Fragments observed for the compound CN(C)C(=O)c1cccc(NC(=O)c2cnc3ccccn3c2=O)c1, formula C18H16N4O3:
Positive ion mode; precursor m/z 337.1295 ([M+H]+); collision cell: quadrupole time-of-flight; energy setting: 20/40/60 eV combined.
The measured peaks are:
w (≤ 5 %): 337.1295 292.0724. m (5–30 %): 105.0455. s (> 30 %): 173.0354 78.0343.
CCS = 182.7
